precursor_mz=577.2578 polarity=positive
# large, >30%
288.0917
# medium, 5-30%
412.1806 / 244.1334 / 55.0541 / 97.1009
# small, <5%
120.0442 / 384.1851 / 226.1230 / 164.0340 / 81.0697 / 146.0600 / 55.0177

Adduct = [M+H]+
Candidate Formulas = C35H38F2O3S (-0.8 ppm), C37H36O6 (-1.2 ppm), C28H41ClF3N2O3P (+1.7 ppm), C23H41N6O7PS (+1.8 ppm), C30H36N6O4S (-2.3 ppm); 247 CHNOPSFCl formulas within 5 ppm
Formula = C30H36N6O4S
Precursor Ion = C30H37N6O4S+
Smiles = CCOC(=O)c1cccc(NC(=O)CCCCCCCSc2nnc(Cc3nn(C)c(=O)c4ccccc34)n2C)c1
Name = IL-15-IN-1
Instrument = Orbitrap ID-X
Collision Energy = NCE 45%
